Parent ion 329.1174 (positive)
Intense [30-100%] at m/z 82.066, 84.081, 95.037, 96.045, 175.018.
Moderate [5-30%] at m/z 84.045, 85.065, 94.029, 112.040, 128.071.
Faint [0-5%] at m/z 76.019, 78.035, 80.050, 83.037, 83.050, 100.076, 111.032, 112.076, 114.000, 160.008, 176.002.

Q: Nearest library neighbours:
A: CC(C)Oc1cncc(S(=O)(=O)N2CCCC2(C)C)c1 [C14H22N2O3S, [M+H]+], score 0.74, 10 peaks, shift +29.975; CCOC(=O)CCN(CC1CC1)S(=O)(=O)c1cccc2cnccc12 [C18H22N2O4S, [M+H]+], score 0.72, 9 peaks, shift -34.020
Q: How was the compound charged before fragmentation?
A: [M+H]+
Q: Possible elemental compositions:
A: C11H18F6O4 (-2.5 ppm), C14H20N2O5S (+2.5 ppm), C17H17ClN4O (+3.2 ppm), C10H19F2N4O4P (-3.3 ppm); 67 CHNOPSFCl formulas within 10 ppm
Q: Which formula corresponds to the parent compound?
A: C14H20N2O5S
Q: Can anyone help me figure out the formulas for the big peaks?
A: 112.040 C5H6NO2+; 96.045 C5H6NO+; 95.037 C5H5NO+; 94.029 C5H4NO+; 85.065 C5H9O+; 84.081 C5H10N+; 84.045 C4H6NO+; 82.066 C5H8N+
Q: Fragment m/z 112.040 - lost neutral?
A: C9H15NO3S
Q: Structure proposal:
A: CC(C)Oc1cncc(S(=O)(=O)N2CCCC2(C)C(=O)O)c1
Q: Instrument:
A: Bruker timsTOF Pro 2
Q: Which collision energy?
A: 60 eV
Q: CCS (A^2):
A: 173.9
